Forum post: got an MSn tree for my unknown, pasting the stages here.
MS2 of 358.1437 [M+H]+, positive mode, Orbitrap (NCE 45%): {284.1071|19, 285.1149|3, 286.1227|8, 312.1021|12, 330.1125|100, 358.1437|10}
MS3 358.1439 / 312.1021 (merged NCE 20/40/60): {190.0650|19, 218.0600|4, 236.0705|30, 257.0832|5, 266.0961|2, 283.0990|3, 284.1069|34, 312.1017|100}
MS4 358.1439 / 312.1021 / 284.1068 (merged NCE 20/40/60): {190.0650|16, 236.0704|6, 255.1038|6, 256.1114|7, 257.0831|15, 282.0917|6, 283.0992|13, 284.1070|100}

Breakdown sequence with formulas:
C23H20NO3+, minus C2H6O gives C21H14NO2+, minus CO gives C20H14NO+
formula	C23H19NO3
smiles	CCOC(=O)Cc1cc(-c2ccccc2O)nc2ccc3ccccc3c12
